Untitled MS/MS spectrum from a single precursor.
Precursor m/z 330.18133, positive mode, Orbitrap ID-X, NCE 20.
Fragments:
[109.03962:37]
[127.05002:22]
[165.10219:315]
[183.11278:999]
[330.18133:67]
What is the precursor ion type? [M+H]+
Write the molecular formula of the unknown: C18H23N3O3
Annotated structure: CCC(C)n1nc(C(=O)N2CCOc3ccc(OC)cc32)cc1C
